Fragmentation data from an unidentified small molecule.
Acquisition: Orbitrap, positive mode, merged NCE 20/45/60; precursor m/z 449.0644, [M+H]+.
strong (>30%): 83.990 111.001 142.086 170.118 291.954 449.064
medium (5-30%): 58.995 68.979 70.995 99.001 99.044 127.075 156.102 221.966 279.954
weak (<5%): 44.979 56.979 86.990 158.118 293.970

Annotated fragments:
293.970 C11H9BrN3S+, 291.954 C11H7BrN3S+, 279.954 C10H7BrN3S+, 170.118 C9H16NO2+, 156.102 C8H14NO2+, 142.086 C7H12NO2+, 127.075 C7H11O2+, 99.044 C5H7O2+
Interpret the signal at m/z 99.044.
C5H7O2+
Formula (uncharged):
C19H21BrN4O2S
Which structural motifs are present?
ester, tertiary amine, benzene ring, piperidine, thiazole, aryl bromide
What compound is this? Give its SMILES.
CCOC(=O)C1CCCN(Cc2cn3c(-c4ccc(Br)cc4)nnc3s2)C1
